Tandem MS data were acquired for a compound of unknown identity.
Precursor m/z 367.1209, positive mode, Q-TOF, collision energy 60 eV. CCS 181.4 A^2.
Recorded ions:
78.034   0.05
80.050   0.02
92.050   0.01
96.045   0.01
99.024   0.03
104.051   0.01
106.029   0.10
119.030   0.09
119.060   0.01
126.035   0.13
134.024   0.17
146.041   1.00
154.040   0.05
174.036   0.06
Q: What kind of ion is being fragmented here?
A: [M+H]+
Q: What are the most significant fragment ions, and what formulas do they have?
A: 174.036 C10H5FNO+; 146.041 C9H5FN+; 78.034 C5H4N+
Q: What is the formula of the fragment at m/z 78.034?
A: C5H4N+
Q: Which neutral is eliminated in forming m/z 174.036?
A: C9H11N3O2
Q: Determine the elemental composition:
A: C19H15FN4O3
Q: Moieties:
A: amide; benzene ring; pyridine; pyrrolidine; aryl fluoride
Q: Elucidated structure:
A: NC(=O)c1ncoc1C1C2CC1N(C(=O)c1cnc3ccc(F)cc3c1)C2
